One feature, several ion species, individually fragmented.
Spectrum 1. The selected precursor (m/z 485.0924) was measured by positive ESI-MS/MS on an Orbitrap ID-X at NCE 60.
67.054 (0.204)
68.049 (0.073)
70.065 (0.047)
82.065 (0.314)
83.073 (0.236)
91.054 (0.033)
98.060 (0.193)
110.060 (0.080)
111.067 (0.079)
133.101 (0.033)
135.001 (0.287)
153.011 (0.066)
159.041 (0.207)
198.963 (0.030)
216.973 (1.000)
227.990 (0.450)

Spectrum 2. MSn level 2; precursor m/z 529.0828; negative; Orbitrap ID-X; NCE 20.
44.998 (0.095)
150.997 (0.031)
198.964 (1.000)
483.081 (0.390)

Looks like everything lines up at 484.0851 from 485.0924 as [M+H]+, 484.0846 from 529.0828 as [M+HCOO]- neutral.
- Predicted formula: C20H19F3N4O3S2
- Assign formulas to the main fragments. from the [M+H]+ precursor, 227.990 C7H6N3O2S2+; 159.041 C8H6F3+; 135.001 C6H3N2S+; 83.073 C5H9N+; 82.065 C5H8N+
- Which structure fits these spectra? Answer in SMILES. O=C(NCc1cccc(C(F)(F)F)c1)C1CCN(S(=O)(=O)c2cccc3nsnc23)CC1
- State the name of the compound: 1-(2,1,3-benzothiadiazol-4-ylsulfonyl)-N-[3-(trifluoromethyl)benzyl]-4-piperidinecarboxamide
